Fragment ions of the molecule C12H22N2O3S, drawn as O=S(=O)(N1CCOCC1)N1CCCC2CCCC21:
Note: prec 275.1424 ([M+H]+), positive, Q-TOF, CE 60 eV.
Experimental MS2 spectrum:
(77.039) 13 <C6H5+> / (79.055) 23 <C6H7+> / (80.050) 4 <C5H6N+> / (81.070) 6 <C6H9+> / (82.066) 5 <C5H8N+> / (86.061) 3 <C4H8NO+> / (91.055) 9 <C7H7+> / (93.057) 3 <C6H7N+> / (94.066) 7 <C6H8N+> / (95.074) 3 <C6H9N+> / (96.081) 100 <C6H10N+> / (108.082) 4 / (122.097) 16 <C8H12N+> / (124.112) 11 <C8H14N+>
